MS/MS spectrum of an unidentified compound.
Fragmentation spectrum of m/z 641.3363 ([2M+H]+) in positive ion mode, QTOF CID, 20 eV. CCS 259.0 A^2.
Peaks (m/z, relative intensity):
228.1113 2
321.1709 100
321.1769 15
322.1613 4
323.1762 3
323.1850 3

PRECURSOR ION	C38H41N8O2+
FORMULA	C19H20N4O
GROUPS	aniline nitrogen; benzene ring; pyrrolidine; pyrimidine
NAME	2-{[(1-phenylpyrrolidin-3-yl)methyl]amino}-3,4-dihydroquinazolin-4-one
SMILES	O=c1[nH]c(NCC2CCN(c3ccccc3)C2)nc2ccccc12
